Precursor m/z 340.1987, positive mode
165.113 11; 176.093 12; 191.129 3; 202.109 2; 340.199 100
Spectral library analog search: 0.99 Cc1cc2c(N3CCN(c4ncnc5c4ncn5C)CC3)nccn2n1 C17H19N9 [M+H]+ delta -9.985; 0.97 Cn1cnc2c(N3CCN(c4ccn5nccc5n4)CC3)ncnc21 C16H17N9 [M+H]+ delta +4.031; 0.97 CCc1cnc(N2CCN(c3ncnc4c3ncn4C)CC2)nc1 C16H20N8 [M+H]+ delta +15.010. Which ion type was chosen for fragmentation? [M+H]+. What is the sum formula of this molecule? C16H21N9. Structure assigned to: N,N-dimethyl-6-(4-{1-methyl-1H-pyrazolo[3,4-d]pyrimidin-4-yl}piperazin-1-yl)pyrimidin-4-amine. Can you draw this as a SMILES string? CN(C)c1cc(N2CCN(c3ncnc4c3cnn4C)CC2)ncn1. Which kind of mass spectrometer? Orbitrap ID-X. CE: 20% (normalized).
